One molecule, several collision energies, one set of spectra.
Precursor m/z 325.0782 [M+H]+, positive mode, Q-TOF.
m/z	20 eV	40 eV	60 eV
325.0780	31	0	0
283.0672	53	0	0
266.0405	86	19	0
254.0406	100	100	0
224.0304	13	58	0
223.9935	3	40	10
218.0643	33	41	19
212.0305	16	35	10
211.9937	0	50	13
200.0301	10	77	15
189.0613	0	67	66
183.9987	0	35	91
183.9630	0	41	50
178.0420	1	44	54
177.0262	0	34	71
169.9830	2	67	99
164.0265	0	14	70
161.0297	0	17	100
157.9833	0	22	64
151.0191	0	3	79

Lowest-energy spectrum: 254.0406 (C12H13ClNOS+) on top. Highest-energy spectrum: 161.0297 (C9H7NS+) on top.
Formula: C15H17ClN2O2S
Smiles: c12cc(Cl)ccc1SCCCN2C(=O)C1CN(C(C)=O)C1
